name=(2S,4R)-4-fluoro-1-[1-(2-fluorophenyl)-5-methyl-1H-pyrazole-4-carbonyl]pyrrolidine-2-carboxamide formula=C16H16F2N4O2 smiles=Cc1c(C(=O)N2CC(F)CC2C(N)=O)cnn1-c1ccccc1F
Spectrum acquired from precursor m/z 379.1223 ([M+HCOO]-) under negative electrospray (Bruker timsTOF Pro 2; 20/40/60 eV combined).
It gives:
high, above 30% of base peak at m/z 175.067 [C10H8FN2-], 155.061 [C10H7N2-], 157.042 [C6H6FN2O2-].
mid, 5-30% at m/z 154.051, 177.037, 90.034, 337.084, 266.110, 337.069.
low, below 5% at m/z 114.058, 178.062 [C8H8N3O2-], 218.097, 222.060, 318.114.
CCS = 191.5
